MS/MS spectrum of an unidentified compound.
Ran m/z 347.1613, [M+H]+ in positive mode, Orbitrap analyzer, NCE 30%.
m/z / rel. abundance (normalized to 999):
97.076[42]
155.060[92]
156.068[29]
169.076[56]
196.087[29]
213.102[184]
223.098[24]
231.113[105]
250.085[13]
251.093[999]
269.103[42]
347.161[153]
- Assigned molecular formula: C19H18N6O
- Structure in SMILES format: Cc1cc(C)n(Cc2cccc(C(=O)Nc3cn4cccnc4n3)c2)n1
